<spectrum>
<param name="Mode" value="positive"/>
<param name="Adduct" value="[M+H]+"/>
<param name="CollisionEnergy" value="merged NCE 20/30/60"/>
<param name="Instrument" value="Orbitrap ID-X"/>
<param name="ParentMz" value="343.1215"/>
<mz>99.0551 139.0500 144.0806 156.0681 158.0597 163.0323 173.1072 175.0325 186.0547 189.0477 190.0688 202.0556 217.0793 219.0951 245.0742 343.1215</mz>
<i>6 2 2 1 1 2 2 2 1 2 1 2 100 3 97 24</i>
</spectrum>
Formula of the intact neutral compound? C17H18N4O2S. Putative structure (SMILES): Cc1cc(NC(=O)CSc2nc3c(cc2C#N)CCCCC3)no1.
